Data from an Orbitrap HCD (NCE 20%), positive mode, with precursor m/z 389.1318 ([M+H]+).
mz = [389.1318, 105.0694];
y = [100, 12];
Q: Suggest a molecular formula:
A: C23H20N2O2S
Q: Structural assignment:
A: Oc1ccc(-c2csc(=Nc3ccccc3)n2CCc2ccccc2)c(O)c1
